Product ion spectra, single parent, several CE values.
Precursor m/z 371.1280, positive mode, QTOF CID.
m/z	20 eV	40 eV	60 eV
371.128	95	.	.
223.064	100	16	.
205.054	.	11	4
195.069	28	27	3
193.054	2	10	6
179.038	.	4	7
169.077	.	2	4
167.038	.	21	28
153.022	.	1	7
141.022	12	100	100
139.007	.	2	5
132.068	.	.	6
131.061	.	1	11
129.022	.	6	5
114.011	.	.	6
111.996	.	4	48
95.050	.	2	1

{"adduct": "[M+H]+", "fragments": "195.069 C10H12ClN2+; 167.038 C8H8ClN2+; 141.022 C6H6ClN2+; 131.061 C8H7N2+; 111.996 C5H3ClN+", "formula": "C19H19ClN4O2", "name": "5-chloro-2-{4-[3-(2-methoxyphenyl)-1,2,4-oxadiazol-5-yl]piperidin-1-yl}pyridine", "smiles": "COc1ccccc1-c1noc(C2CCN(c3ccc(Cl)cn3)CC2)n1"}
